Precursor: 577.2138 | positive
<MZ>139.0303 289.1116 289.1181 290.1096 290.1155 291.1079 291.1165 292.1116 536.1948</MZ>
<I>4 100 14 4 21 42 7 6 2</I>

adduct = [2M+H]+
formula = C16H17ClN2O
fragments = 139.0303 C8H8Cl+
smiles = Cc1ccc(CNCc2cccc(C(N)=O)c2)cc1Cl
instrument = Bruker timsTOF Pro 2
collision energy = 20 eV
ccs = 223.4
